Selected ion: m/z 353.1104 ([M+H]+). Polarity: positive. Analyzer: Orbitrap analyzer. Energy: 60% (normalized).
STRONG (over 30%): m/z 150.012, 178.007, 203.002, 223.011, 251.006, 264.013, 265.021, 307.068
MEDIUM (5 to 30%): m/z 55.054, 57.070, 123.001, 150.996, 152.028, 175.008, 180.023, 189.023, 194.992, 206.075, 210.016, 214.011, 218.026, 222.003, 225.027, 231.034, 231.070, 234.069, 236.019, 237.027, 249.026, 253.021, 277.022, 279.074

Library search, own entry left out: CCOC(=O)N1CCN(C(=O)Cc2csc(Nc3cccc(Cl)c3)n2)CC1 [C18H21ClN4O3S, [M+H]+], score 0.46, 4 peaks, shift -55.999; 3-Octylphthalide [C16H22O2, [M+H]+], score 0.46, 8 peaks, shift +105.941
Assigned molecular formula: C15H20N4O2S2
Which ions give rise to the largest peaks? 307.068 C13H15N4OS2+; 265.021 C10H9N4OS2+; 251.006 C9H7N4OS2+; 249.026 C10H9N4S2+; 237.027 C9H9N4S2+; 225.027 C8H9N4S2+; 223.011 C8H7N4S2+; 57.070 C4H9+
Detected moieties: ester, thioether, thiophene, pyrimidine
Compound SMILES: C1Nc2c(C(=O)OCC)sc3nc(SC)nc(c23)N1CCCC
